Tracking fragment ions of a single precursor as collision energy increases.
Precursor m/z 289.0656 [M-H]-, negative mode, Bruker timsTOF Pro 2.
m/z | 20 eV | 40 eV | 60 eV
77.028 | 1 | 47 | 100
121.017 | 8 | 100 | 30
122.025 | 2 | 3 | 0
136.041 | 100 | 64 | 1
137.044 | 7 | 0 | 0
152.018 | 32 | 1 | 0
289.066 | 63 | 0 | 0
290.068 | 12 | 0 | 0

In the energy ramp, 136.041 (C7H6NO2-) starts as the base peak and 77.028 (C5H3N-) ends as it.
- Neutral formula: C14H14N2O3S
- Structure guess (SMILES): C(CNC(=O)c1cncc(C(=O)OC)c1)c1ccsc1
